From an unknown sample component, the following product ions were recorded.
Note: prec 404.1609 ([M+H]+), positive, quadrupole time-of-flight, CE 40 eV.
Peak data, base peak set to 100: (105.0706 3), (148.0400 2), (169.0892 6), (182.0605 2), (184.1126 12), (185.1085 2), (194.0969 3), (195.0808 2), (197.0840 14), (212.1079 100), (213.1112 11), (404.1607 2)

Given [M+H]+, one obtains M = 404.1609 - 1.0073 = 403.1536 Da.
There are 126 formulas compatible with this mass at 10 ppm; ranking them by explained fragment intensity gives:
C16H21N9O2S -0.7 ppm, 100%
C23H21N3O4 +1.0 ppm, 100%
C20H22FN3O5 -1.8 ppm, 100%
Fragment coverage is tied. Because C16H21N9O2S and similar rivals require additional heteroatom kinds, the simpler C23H21N3O4 is chosen (+1.0 ppm; RDBE 15).
Major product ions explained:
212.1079 C14H14NO+, loss of C9H8N2O3
197.0840 C13H11NO+, loss of C10H11N2O3
194.0969 C14H12N+, loss of C9H10N2O4
184.1126 C13H14N+, loss of C10H8N2O4
169.0892 C12H11N+, loss of C11H11N2O4
105.0706 C8H9+, loss of C15H13N3O4
Which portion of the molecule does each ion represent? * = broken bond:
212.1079 *Cc1ccc(Oc2cc(C)ccc2C)nc1
197.0840 *c1ccc(Oc2cc(C)ccc2C)nc1
105.0706 *c1cc(C)ccc1C
Everything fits Cc1ccc(C)c(Oc2ccc(CNC(=O)Cn3c(=O)oc4ccccc43)cn2)c1, a C23H21N3O4 molecule.
